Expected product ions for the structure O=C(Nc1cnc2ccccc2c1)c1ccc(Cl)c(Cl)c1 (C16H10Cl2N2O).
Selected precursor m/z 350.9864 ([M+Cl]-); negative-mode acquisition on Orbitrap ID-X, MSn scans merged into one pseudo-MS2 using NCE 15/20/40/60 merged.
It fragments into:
315.0097 : 100
144.9616 : 15
169.0404 : 7
41.9983 : 5
143.0615 : 3
